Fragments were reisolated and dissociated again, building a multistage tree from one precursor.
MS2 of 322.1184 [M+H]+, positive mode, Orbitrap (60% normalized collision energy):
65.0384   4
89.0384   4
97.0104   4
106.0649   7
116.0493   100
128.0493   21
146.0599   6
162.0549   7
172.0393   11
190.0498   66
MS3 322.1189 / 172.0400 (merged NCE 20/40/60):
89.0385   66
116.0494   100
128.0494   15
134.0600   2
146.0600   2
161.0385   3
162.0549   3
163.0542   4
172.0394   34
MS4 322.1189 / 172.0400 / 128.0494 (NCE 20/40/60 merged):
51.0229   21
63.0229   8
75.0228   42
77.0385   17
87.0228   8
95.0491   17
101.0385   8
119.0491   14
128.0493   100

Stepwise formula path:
C18H16N3O3+, minus C8H10N2O gives C10H6NO2+, minus CO2 gives C9H6N+
Question: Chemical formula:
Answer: C18H15N3O3
Question: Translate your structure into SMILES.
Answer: c1(C(=O)NC)cccc(NC(=O)c2cc3ccccc3[nH]c2=O)c1
